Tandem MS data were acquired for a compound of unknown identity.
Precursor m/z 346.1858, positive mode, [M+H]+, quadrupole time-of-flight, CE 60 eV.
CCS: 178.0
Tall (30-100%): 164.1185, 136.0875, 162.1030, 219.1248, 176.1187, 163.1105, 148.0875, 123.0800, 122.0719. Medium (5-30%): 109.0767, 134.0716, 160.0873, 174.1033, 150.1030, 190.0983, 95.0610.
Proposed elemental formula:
C15H22F3N5O
Functional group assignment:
urea, piperidine, trifluoromethyl
Identify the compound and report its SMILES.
C1CCN(C(=O)NC(CC)C(F)(F)F)CC1c1nnc2n1CCC2
